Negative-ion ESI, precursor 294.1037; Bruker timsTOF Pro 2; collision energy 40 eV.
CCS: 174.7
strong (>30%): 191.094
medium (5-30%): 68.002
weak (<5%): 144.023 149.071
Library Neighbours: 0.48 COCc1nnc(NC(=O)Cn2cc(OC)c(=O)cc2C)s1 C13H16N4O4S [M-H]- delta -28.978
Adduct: [M-H]-
Formula: C12H17N5O2S
Precursor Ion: C12H16N5O2S-
Groups: amide; methoxy; pyrazole
Smiles: COCc1nsc(NC(=O)Cc2c(C)nn(C)c2C)n1
